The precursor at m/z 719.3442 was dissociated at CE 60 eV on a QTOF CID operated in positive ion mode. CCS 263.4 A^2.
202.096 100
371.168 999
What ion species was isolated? [2M+Na]+
Identify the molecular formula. C15H23F3N4O2
